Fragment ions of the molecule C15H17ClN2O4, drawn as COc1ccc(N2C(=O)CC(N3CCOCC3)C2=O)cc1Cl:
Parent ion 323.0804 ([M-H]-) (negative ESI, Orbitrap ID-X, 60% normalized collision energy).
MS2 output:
intense (30-100%): 111.0246; 140.9983; 167.9849 [C7H3ClNO2-]; 193.0045 [C10H6ClO2-].
